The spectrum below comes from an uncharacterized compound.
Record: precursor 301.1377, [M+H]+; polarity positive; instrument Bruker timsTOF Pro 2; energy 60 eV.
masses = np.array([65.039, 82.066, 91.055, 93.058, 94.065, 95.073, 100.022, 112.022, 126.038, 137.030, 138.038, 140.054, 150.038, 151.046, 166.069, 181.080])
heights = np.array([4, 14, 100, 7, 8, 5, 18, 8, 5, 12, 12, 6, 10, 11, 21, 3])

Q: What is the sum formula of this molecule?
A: C17H20N2OS
Q: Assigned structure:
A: Cc1csc(C2CCN(C(=O)Cc3ccccc3)CC2)n1
